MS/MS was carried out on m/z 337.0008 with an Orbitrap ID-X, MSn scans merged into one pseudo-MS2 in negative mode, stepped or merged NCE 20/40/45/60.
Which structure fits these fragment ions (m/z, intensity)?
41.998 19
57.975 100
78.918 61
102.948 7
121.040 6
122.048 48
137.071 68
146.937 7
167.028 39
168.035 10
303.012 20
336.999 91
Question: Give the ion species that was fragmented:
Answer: [M-H]-
Question: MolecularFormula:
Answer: C14H15BrN2OS
Question: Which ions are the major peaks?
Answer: 167.028 C7H7N2OS-; 137.071 C7H9N2O-; 122.048 C6H6N2O-; 78.918 Br-; 41.998 CNO-
Question: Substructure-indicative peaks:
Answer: 78.918 = bromide, 41.998 = cyanate
Question: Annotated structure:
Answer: C(Sc1nc(=O)c(CC)c(C)[nH]1)c1ccc(Br)cc1
